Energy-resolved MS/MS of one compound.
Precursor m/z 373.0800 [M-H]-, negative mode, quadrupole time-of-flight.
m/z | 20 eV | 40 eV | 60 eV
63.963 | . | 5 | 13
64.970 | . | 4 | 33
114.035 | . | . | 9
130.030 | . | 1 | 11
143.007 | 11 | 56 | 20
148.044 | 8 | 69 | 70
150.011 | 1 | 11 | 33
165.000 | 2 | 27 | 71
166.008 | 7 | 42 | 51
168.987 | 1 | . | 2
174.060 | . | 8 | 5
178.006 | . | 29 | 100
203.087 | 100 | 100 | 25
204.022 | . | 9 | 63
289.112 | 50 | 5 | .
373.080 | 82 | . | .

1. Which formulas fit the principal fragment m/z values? 204.022 C11H7ClNO-, 178.006 C9H5ClNO-, 150.011 C8H5ClN-, 148.044 C5H10NO2S-, 143.007 C7H5ClF-, 130.030 C8H4NO-, 64.970 HO2S-, 63.963 O2S-
2. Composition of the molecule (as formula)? C16H20ClFN2O3S
3. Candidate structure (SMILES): O=C(Cc1c(F)cccc1Cl)N1CC(S(=O)(=O)NC2CCCC2)C1
